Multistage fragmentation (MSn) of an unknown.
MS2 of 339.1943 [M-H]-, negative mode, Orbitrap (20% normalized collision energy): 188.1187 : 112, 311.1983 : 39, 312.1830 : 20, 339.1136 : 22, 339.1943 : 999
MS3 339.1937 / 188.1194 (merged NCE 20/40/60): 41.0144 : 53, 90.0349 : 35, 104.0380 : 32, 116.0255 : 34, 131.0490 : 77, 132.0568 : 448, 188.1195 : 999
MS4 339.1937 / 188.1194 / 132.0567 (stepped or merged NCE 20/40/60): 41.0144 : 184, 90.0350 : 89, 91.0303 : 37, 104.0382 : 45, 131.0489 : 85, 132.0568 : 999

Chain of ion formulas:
C18H23N6O-, minus C7H9N3O gives C11H14N3-, minus C4H8 gives C7H6N3-
Which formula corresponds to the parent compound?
C18H24N6O
Assigned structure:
CCC(C)n1ncc2c(C(=O)Nc3c(C)nn(C)c3C)cc(C)nc21
